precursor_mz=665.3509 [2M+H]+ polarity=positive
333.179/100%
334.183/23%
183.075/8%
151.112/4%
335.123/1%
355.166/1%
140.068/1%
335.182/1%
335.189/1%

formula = C16H23F3N2O2
smiles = O=C(NC(C1CC1)C(F)(F)F)NC12CC3CC(CC(O)(C3)C1)C2
instrument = Bruker timsTOF Pro 2
collision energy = 40 eV
ccs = 251.1
